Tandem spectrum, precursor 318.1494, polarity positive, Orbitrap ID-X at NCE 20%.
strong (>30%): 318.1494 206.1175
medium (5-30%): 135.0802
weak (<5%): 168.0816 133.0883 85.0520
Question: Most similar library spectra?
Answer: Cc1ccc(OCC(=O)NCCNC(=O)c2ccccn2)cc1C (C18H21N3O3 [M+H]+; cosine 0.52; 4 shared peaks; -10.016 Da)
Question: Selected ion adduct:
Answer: [M+H]+
Question: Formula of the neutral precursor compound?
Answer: C18H20FNO3
Question: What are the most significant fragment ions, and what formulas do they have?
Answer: 206.1175 C12H16NO2+; 168.0816 C9H11FNO+; 135.0802 C9H11O+; 133.0883 C9H11N+
Question: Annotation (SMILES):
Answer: Cc1cc(C)cc(OCC(=O)NCCOc2ccc(F)cc2)c1
